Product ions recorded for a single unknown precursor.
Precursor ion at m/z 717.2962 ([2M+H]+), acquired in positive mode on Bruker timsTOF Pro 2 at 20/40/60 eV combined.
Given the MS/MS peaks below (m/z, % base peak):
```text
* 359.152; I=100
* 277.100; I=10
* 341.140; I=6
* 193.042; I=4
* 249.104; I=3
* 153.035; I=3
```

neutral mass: 358.1441
precursor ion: C36H39F2N8O6+
formula: C18H19FN4O3
rdbe: 11
groups: methoxy; benzene ring; pyrazole; aryl fluoride
smiles: COc1ccc(-c2nnc(C3CCCOC3c3cnn(C)c3)o2)c(F)c1
